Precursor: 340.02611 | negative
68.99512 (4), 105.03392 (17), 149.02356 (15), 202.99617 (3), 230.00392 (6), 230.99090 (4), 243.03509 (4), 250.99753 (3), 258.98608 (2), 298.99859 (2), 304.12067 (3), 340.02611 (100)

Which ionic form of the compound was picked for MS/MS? [M-H]-. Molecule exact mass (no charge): 341.0333. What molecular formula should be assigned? C15H10F3NO3S. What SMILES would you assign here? Cc1nc(-c2c(C(F)(F)F)oc3cc(O)cc(C)c3c2=O)cs1. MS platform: Orbitrap ID-X. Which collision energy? NCE 20/60 merged.
